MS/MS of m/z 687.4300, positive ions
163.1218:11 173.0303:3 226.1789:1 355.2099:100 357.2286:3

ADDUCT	[2M+Na]+
FORMULA	C18H28N4O2
PRECURSOR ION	C36H56N8NaO4+
FRAGMENTS	355.2099 C18H28N4NaO2+
GROUPS	tertiary amine, urea, pyridine, piperidine, pyrrolidine
SMILES	CC(C)Oc1ncccc1CNC(=O)N1CCC2CCN(C)CC21
INSTRUMENT	Bruker timsTOF Pro 2
COLLISION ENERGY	stepped 20/40/60 eV
CCS	258.1
